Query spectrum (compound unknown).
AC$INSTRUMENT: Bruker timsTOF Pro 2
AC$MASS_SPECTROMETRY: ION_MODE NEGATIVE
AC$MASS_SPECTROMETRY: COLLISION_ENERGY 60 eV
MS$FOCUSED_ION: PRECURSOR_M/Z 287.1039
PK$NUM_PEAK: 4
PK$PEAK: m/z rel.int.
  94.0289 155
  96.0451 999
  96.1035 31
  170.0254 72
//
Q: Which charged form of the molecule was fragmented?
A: [M-H]-
Q: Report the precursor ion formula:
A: C15H15N2O4-
Q: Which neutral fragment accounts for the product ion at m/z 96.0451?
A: C10H9NO3
Q: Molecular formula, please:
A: C15H16N2O4
Q: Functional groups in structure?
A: carboxylic acid, amide, benzene ring
Q: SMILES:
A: N(C)(Cc1ccc(C(=O)O)cc1)C(=O)c1c(C)noc1C
